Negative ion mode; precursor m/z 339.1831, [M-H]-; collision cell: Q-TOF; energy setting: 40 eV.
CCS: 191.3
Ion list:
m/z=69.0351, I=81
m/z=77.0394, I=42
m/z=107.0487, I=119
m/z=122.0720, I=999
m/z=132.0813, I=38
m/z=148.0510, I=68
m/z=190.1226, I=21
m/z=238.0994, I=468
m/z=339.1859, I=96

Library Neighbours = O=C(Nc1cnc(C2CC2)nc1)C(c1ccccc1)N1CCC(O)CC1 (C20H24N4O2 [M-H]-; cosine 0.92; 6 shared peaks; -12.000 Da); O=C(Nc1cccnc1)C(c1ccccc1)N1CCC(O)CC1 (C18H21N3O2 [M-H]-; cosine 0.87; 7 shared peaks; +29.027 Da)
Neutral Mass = 340.1899
Formula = C19H24N4O2
Precursor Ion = C19H23N4O2-
Groups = amide, alcohol, tertiary amine, benzene ring, piperidine, pyrimidine
Smiles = CCc1ncc(NC(=O)C(c2ccccc2)N2CCC(O)CC2)cn1
Name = N-(2-ethylpyrimidin-5-yl)-2-(4-hydroxypiperidin-1-yl)-2-phenylacetamide
